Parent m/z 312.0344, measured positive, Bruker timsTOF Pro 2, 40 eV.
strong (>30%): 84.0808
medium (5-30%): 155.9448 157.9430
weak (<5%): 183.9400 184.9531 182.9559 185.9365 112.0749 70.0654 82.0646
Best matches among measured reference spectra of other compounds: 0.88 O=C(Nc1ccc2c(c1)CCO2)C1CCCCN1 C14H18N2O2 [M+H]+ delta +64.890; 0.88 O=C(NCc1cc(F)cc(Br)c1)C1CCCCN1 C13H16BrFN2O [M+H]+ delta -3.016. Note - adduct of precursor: [M+H]+. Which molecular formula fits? C12H14BrN3O2. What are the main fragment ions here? 183.9400 C6H3BrNO+, 155.9448 C5H3BrN+, 84.0808 C5H10N+. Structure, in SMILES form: O=C(NC1CCCCNC1=O)c1ccc(Br)cn1.
